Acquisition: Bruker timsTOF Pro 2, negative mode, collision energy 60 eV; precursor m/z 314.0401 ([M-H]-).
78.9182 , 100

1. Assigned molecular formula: C13H18BrNO3
2. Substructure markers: 78.9182 = bromide
3. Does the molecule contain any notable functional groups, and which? amide; alcohol; benzene ring; aryl bromide
4. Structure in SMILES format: CCc1ccc(Br)cc1C(=O)NC(C)(CO)CO
5. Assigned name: 5-bromo-N-(1,3-dihydroxy-2-methylpropan-2-yl)-2-ethylbenzamide
